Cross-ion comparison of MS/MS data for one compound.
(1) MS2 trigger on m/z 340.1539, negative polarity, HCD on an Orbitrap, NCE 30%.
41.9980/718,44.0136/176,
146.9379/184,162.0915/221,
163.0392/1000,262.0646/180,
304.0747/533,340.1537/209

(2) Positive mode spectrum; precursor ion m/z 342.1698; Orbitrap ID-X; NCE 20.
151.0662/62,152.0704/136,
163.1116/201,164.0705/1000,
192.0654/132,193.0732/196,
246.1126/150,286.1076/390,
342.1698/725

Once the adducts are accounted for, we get 341.1612 from 340.1539 as [M-H]-, 341.1625 from 342.1698 as [M+H]+.
{"formula": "C20H23NO4", "fragments": "from the [M-H]- precursor, 163.0392 C9H7O3-; 162.0915 C10H12NO-; 44.0136 CH2NO-; 41.9980 CNO-", "smiles": "c1c(C(O)CCNC(=O)C(CC)c2ccccc2)ccc2c1OCO2"}
